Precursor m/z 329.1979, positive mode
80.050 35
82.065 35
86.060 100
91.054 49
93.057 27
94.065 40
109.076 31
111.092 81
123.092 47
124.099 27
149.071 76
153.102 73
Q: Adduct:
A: [M+H]+
Q: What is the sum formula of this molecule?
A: C18H24N4O2
Q: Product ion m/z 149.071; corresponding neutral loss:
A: C10H16N2O
Q: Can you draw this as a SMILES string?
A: Cc1cccc(NC(=O)N2CCOCC2c2c(C)nn(C)c2C)c1
Q: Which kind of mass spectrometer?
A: Bruker timsTOF Pro 2
Q: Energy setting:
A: 60 eV
Q: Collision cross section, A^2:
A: 185.3
